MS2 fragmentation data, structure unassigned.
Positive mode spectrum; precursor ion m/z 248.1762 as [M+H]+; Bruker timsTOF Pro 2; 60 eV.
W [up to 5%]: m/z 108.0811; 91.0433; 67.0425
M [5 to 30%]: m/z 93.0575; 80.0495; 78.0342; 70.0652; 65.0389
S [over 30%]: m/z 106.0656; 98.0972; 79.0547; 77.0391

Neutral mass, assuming [M+H]+: 248.1762 - 1.0073 = 247.1689 Da.
Filtering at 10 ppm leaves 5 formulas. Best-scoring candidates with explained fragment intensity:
C14H21N3O +1.9 ppm, 100%
C11H22FN3O2 -2.8 ppm, 17%
C7H18FN9 +8.1 ppm, 35%
The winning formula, C14H21N3O, shows a +1.9 ppm deviation and RDBE 6.
Explained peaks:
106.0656 C7H8N+, loss of C7H14N2O
98.0972 C6H12N+, loss of C8H10N2O
79.0547 C6H7+, loss of C8H15N3O
78.0342 C5H4N+, loss of C9H18N2O
77.0391 C6H5+, loss of C8H17N3O
Assigned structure C1CCN(Cc2cccnc2C)C(C)(C(N)=O)C1; molecular formula C14H21N3O.
The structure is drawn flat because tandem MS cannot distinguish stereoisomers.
